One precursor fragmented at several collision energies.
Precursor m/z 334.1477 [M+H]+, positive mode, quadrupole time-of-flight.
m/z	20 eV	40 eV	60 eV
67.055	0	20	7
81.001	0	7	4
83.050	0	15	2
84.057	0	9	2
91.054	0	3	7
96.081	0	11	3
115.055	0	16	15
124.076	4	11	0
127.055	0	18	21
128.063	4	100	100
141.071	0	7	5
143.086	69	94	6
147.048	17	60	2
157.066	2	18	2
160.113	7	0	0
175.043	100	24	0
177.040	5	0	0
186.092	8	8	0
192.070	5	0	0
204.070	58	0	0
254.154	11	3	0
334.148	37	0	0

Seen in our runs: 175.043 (C7H11O3S+) tops the low-energy scan, 128.063 (C10H8+) tops the high-energy scan.
1. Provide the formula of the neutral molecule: C18H23NO3S
2. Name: 2-[1-(methanesulfonylmethyl)cyclopropyl]-1-(4-phenyl-1,2,3,6-tetrahydropyridin-1-yl)ethan-1-one
3. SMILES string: CS(=O)(=O)CC1(CC(=O)N2CC=C(c3ccccc3)CC2)CC1
